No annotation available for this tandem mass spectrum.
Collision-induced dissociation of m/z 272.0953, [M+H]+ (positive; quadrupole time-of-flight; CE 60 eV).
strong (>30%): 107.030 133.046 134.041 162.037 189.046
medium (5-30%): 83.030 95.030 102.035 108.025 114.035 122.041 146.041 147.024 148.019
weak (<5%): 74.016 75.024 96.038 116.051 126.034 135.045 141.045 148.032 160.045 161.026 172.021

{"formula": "C13H10FN5O", "smiles": "O=C(Nc1cn[nH]c1)c1c[nH]nc1-c1ccccc1F"}
